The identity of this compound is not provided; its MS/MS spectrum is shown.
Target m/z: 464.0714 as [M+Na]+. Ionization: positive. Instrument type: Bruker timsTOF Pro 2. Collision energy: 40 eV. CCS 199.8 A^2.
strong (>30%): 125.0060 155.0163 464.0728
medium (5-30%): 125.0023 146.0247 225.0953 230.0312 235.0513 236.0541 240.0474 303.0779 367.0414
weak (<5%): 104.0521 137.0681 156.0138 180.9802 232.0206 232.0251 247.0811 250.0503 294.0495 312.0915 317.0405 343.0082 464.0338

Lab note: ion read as [M+Na]+, so M = 464.0714 - 22.9892 = 441.0822 Da.
Entry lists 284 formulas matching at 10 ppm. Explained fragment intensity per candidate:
C21H16F5NO2S 0.0 ppm, 100%
C23H14F3NO5 -0.5 ppm, 100%
C21H19N3O4S2 +1.1 ppm, 100%
C13H15N9O7S +1.5 ppm, 100%
Fragments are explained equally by C21H19N3O4S2 and C23H14F3NO5; identified formula C21H19N3O4S2 (+1.1 ppm, RDBE 14).
Interpreting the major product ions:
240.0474 C14H10NOS+, loss of C7H9N2NaO3S
235.0513 C9H12N2NaO2S+, loss of C12H7NO2S
155.0163 C7H7O2S+, loss of C14H12N3NaO2S
125.0060 C6H5OS+, loss of C15H14N3NaO3S
125.0023 C9HO+, loss of C12H18N3NaO3S2
Which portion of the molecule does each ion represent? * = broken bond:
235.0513 *N1CCc2ccc(S(=O)(=O)NC)cc21
The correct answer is N-{2-[6-(methylsulfamoyl)-2,3-dihydro-1H-indole-1-carbonyl]phenyl}thiophene-2-carboxamide, C21H19N3O4S2, SMILES CNS(=O)(=O)c1ccc2c(c1)N(C(=O)c1ccccc1NC(=O)c1cccs1)CC2.
